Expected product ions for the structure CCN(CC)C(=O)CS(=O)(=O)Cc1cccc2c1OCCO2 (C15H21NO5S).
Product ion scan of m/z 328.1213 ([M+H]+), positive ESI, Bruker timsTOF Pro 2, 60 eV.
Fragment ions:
# over 30%
77.0386,91.0545,103.0544,105.0337,149.0603
# 5 to 30%
65.0389,93.0332,93.0700,107.0495,121.0653,123.0445,131.0498
# up to 5%
95.0494,134.0363
